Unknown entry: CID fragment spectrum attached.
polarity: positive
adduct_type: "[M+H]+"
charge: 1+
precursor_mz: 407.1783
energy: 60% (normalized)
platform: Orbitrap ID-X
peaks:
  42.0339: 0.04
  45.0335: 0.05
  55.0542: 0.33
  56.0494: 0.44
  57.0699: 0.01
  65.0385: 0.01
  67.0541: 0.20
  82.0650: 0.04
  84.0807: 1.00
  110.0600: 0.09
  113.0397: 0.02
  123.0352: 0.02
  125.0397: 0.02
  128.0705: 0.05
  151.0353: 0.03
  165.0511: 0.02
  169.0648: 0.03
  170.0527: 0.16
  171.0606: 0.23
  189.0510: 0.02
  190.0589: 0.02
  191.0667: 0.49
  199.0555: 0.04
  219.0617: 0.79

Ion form [M+H]+; neutral M computed as 407.1783 - 1.0073 = 406.1710.
5 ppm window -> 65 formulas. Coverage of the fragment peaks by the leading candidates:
C16H30N4O4S2 +0.4 ppm, 87%
C21H24F2N2O4 +1.5 ppm, 100%
C15H26N4O9 +2.6 ppm, 87%
C10H31N8O3PS2 +3.0 ppm, 95%
On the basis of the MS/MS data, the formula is C21H24F2N2O4 (+1.5 ppm; 10 rings and double bonds).
Here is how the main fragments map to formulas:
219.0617 C13H9F2O+, loss of C8H16N2O3
191.0667 C12H9F2+, loss of C9H16N2O4
171.0606 C12H8F+, loss of C9H17FN2O4
84.0807 C5H10N+, loss of C16H15F2NO4; tetrahydropyridinium (piperidine type)
67.0541 C5H7+, loss of C16H18F2N2O4
56.0494 C3H6N+, loss of C18H19F2NO4
55.0542 C4H7+, loss of C17H18F2N2O4
Formula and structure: C21H24F2N2O4; O=C(NCc1ccc(Oc2ccccc2F)c(F)c1)N1CCC(OCCO)CC1
